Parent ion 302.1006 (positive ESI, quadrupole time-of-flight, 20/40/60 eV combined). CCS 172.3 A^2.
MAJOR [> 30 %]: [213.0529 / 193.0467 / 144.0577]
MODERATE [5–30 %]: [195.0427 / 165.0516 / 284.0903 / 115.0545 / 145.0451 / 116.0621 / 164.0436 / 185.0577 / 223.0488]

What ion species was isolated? [M+H]+
Determine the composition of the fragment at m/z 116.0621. C9H8+
Identify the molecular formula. C14H14F3NO3
What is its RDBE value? 7
Key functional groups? carboxylic acid, amide, benzene ring, trifluoromethyl
SMILES: O=C(O)CCNC(=O)C1CC1c1cccc(C(F)(F)F)c1
Name: 3-({2-[3-(trifluoromethyl)phenyl]cyclopropyl}formamido)propanoic acid
